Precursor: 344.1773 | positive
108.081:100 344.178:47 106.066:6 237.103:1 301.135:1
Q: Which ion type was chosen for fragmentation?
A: [M+H]+
Q: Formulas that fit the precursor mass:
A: C19H22FN3O2 (+1.2 ppm), C9H20F3N9O2 (+2.4 ppm), C17H27FNO3P (-3.6 ppm), C9H23F2N9OS (-4.1 ppm), C14H25N5O3S (+6.4 ppm); 41 CHNOPSFCl formulas within 10 ppm
Q: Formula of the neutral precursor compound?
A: C19H22FN3O2
Q: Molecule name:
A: 2-(4-fluorophenoxy)-1-{4-[(5-methylpyridin-3-yl)methyl]piperazin-1-yl}ethan-1-one
Q: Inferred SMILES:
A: Cc1cncc(CN2CCN(C(=O)COc3ccc(F)cc3)CC2)c1
Q: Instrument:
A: Bruker timsTOF Pro 2
Q: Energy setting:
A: 20 eV
Q: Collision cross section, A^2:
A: 182.6
